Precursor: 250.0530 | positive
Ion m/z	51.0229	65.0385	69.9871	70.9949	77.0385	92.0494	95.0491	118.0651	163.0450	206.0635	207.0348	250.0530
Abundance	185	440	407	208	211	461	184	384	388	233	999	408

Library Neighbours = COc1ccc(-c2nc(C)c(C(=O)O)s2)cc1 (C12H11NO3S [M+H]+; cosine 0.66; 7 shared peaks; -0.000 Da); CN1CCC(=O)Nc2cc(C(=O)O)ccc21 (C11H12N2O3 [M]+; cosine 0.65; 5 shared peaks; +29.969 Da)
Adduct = [M+H]+
Formula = C12H11NO3S
Fragments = 207.0348 C10H9NO2S+; 206.0635 C11H12NOS+; 163.0450 C9H9NS+; 77.0385 C6H5+; 65.0385 C5H5+
Neutral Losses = CO2 (carbon dioxide) to 206.0635
Smiles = COc1cccc(-c2nc(C)c(C(=O)O)s2)c1
Instrument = Orbitrap ID-X, MSn scans merged into one pseudo-MS2
Collision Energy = merged NCE 20/40/45/60
